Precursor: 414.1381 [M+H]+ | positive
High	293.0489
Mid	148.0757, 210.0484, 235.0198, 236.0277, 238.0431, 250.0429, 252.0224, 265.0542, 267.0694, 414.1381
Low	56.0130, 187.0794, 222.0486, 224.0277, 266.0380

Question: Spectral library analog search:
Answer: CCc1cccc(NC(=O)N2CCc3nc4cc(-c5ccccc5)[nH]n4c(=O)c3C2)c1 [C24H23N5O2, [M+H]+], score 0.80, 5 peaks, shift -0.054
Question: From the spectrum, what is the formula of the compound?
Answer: C22H21ClFN3O2
Question: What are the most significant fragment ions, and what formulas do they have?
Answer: 293.0489 C14H11ClFN2O2+; 267.0694 C13H13ClFN2O+; 265.0542 C13H11ClFN2O+; 250.0429 C13H10ClFNO+; 238.0431 C12H10ClFNO+; 236.0277 C12H8ClFNO+; 210.0484 C11H10ClFN+; 148.0757 C9H10NO+
Question: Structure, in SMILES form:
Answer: c1cc(C)cc(NC(=O)N2CCc3c(c(=O)c4ccc(Cl)c(F)c4n3C)C2)c1C
Question: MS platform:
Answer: Orbitrap ID-X
Question: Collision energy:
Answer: stepped or merged NCE 20/30/60
